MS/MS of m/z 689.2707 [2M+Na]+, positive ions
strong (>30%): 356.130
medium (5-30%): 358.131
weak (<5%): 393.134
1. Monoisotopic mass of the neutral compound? 333.1399
2. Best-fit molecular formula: C18H23NO3S
3. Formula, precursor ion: C36H46N2NaO6S2+
4. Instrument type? Bruker timsTOF Pro 2
5. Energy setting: 20 eV
6. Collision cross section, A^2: 260.4
